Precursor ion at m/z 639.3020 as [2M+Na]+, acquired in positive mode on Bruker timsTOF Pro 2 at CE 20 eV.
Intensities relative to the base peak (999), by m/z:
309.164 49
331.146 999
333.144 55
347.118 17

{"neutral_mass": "308.1558", "formula": "C16H24N2O2S"}
